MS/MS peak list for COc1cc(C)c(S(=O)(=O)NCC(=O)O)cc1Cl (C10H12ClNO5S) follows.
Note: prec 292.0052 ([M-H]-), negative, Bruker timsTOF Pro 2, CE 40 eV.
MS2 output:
125.016/100 "C7H6Cl-";
155.018/39 "C7H7O2S-";
234.000/26 "C8H9ClNO3S-";
140.003/5 "C2H6NO4S-";
155.997/4;
153.011/2 "C8H6ClO-"
Collision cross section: 161.8
